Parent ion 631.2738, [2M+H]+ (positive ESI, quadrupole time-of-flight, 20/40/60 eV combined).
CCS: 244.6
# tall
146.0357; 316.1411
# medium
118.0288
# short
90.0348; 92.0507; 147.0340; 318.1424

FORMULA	C15H17N5O3
GROUPS	amide; imide; benzene ring
SMILES	C1(N(CCC)C(=O)c2ccc3[nH]nnc3c2)CC(=O)N(C)C1=O
